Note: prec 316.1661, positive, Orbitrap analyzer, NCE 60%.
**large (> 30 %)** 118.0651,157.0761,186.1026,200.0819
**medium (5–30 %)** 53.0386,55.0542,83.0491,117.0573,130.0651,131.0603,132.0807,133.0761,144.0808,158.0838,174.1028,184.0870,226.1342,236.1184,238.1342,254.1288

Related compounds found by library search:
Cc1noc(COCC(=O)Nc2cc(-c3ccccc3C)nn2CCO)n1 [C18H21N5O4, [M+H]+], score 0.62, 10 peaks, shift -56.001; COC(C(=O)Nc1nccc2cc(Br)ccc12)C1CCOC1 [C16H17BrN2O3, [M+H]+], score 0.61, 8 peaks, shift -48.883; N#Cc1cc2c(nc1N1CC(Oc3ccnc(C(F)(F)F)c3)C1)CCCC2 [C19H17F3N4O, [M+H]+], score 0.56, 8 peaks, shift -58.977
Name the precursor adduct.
[M+H]+
Monoisotopic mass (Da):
315.1583
Give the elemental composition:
C17H21N3O3
Major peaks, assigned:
236.1184 C15H14N3+; 200.0819 C11H10N3O+; 186.1026 C11H12N3+; 184.0870 C11H10N3+; 157.0761 C10H9N2+
Product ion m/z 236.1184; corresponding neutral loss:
C2H8O3
Annotated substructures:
amide; methoxy; benzene ring; pyrazole
Structure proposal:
COC1(C(=O)Nc2cc(C)n(-c3ccccc3)n2)CCOCC1
